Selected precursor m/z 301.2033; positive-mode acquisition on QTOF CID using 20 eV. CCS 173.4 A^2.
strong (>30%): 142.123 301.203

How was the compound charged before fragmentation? [M+H]+
Monoisotopic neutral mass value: 300.1950
Formula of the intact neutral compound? C17H24N4O
How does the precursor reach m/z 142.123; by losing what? C9H9N3
What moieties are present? methoxy; tertiary amine; benzene ring; piperidine
SMILES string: COCC1CCCN(Cc2nnc(-c3ccccc3)n2C)C1
